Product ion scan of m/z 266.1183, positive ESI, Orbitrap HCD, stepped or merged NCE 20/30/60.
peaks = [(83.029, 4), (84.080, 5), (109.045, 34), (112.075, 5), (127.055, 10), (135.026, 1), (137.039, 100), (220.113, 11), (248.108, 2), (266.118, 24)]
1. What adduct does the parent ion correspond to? [M+H]+
2. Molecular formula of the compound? C14H16FNO3
3. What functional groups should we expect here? carboxylic acid, amide, benzene ring, pyrrolidine, aryl fluoride
4. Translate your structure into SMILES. C(=O)(c1ccc(C)c(F)c1)N1CCC(C)(C(=O)O)C1
